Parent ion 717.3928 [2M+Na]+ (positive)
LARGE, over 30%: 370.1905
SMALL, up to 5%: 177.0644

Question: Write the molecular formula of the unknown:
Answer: C19H26FN3O2
Question: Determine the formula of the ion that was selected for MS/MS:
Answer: C38H52F2N6NaO4+
Question: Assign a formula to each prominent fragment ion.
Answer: 370.1905 C19H26FN3NaO2+
Question: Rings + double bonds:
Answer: 8
Question: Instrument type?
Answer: Bruker timsTOF Pro 2
Question: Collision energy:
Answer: stepped 20/40/60 eV
Question: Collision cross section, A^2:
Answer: 269.2
